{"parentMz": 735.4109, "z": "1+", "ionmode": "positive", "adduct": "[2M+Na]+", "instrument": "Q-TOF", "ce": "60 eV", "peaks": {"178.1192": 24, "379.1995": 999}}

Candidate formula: C21H28N2O3. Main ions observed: 379.1995 C21H28N2NaO3+. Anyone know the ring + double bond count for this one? 9.
